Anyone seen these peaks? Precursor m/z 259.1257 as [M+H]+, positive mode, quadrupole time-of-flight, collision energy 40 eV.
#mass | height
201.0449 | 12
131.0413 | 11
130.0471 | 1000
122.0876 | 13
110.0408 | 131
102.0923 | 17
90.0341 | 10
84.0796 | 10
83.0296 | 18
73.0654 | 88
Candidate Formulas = C14H20ClFO (-1.0 ppm), C12H16F2N2O2 (+1.7 ppm), C17H19Cl (+3.5 ppm), C12H19FN2OS (-6.9 ppm); 14 CHNOPSFCl formulas within 10 ppm
Formula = C12H16F2N2O2
Fragments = 130.0471 C6H6F2N+; 73.0654 C4H9O+
Smiles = CC(C)(CO)NCC(=O)Nc1ccc(F)cc1F
